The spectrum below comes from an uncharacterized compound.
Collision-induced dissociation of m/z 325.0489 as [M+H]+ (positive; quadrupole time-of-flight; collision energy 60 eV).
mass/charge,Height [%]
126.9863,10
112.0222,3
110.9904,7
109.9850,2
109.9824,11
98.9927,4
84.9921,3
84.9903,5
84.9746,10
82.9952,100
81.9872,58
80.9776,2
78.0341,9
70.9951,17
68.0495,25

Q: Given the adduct [M+H]+, what is the neutral mass? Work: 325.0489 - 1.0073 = 324.0416 Da.
Of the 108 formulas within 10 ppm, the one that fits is C11H14F2N2O3S2 (+0.7 ppm, RDBE 5).
With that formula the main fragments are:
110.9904 C5H3OS+, loss of C6H12F2N2O2S
109.9824 C5H2OS+, loss of C6H13F2N2O2S
82.9952 C4H3S+, loss of C7H12F2N2O3S
81.9872 C4H2S+, loss of C7H13F2N2O3S
78.0341 C5H4N+, loss of C6H11F2NO3S2
68.0495 C4H6N+, loss of C7H9F2NO3S2
Cleavage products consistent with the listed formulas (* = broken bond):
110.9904 *C(=O)c1cc(*)cs1
109.9824 *C(=O)c1cc(*)cs1
82.9952 *c1csc(*)c1
81.9872 *c1csc(*)c1
The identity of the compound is CNS(=O)(=O)c1csc(C(=O)N(CC(F)F)C2CC2)c1, formula C11H14F2N2O3S2.
